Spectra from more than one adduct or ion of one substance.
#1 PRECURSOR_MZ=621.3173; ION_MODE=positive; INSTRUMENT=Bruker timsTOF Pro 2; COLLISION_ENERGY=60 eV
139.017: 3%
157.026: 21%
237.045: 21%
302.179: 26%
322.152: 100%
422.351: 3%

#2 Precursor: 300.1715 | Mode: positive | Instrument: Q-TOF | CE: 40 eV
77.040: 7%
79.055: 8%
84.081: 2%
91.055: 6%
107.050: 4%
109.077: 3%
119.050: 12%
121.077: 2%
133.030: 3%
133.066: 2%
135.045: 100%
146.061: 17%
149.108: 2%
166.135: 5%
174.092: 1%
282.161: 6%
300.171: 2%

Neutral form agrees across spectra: 299.1640 from 621.3173 as [2M+Na]+; 299.1642 from 300.1715 as [M+H]+.
- Chemical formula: C17H21N3O2
- For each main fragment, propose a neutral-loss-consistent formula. from the [2M+Na]+ precursor, 322.152 C17H21N3NaO2+; 157.026 C8H6NaO2+
- Structural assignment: Cn1nccc1C1CCN(Cc2ccccc2C(=O)O)CC1
